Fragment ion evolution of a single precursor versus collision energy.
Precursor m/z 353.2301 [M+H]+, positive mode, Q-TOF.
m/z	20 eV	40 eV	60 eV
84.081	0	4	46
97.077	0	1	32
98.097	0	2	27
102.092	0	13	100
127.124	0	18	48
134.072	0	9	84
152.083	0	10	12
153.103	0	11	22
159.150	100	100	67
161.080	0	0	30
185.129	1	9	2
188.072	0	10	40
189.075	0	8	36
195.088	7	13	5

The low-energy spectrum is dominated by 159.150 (C8H19N2O+), the high-energy spectrum by 102.092 (C5H12NO+).
Q: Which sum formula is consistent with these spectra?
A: C16H28N6O3
Q: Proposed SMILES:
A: COCCN1CCN(C(=O)NCc2nnc(C3CCCO3)[nH]2)CC1C
